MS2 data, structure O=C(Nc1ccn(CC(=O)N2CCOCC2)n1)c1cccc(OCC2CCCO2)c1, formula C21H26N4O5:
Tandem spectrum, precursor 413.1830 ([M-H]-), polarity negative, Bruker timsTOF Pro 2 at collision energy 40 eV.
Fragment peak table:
m/z 413.184, intensity 76; m/z 328.118, intensity 10; m/z 327.112, intensity 11; m/z 326.115, intensity 19; m/z 298.120, intensity 58; m/z 285.112, intensity 100; m/z 284.104, intensity 56; m/z 282.125, intensity 8; m/z 235.085, intensity 10; m/z 214.062, intensity 15; m/z 213.055, intensity 15; m/z 212.046, intensity 6; m/z 200.045, intensity 7; m/z 172.040, intensity 7; m/z 108.021, intensity 34; m/z 92.027, intensity 7
Collision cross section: 210.8
